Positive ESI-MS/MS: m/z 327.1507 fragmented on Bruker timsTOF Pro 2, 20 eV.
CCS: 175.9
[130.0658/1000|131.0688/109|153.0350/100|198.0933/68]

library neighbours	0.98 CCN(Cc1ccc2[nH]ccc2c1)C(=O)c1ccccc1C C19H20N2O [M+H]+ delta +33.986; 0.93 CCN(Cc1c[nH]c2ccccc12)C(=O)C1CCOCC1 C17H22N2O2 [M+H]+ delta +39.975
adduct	[M+H]+
candidate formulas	C19H19FN2O2 (+1.1 ppm), C12H27N2O4PS (+1.6 ppm), C14H19F5N2O (+5.1 ppm), C11H24ClFN6S (-6.6 ppm); 42 CHNOPSFCl formulas within 10 ppm
formula	C19H19FN2O2
fragments	198.0933 C10H13FNO2+, 153.0350 C8H6FO2+
smiles	CCN(Cc1ccc2[nH]ccc2c1)C(=O)c1cc(F)ccc1OC
